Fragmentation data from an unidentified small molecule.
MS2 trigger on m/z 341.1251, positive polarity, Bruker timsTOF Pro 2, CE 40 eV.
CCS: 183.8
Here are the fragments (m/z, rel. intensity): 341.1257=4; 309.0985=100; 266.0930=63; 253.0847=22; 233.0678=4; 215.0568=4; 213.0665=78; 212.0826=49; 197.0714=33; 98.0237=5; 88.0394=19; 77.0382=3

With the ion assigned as [M+H]+, the free molecule has mass 341.1251 - 1.0073 = 340.1178.
Entry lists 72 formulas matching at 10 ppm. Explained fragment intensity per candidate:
C10H16N10O2S -0.1 ppm, 100%
C17H16N4O4 +2.0 ppm, 100%
C11H17N8O3P +5.0 ppm, 100%
C15H13FN8O -5.3 ppm, 100%
Tie-break: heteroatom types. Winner C17H16N4O4 (+2.0 ppm, RDBE 12); runner-up C10H16N10O2S needs more element kinds.
Working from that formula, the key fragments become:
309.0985 C16H13N4O3+, loss of methanol (CH4O)
266.0930 C15H12N3O2+, loss of C2H5NO2
233.0678 C10H9N4O3+, loss of C7H8O
215.0568 C10H7N4O2+, loss of C7H10O2
212.0826 C12H10N3O+, loss of C5H7NO3
88.0394 C3H6NO2+, loss of C14H11N3O2
77.0382 C6H5+, loss of C11H12N4O4; phenyl
Here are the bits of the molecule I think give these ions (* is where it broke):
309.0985 *C(=O)NCCc1nc(-c2ccc(Oc3ccccc3)nc2)no1
266.0930 *CCc1nc(-c2ccc(Oc3ccccc3)nc2)no1
215.0568 *C(=O)NCCc1nc(-c2ccc(*)nc2)no1
88.0394 *CNC(=O)OC
Output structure COC(=O)NCCc1nc(-c2ccc(Oc3ccccc3)nc2)no1, formula C17H16N4O4.
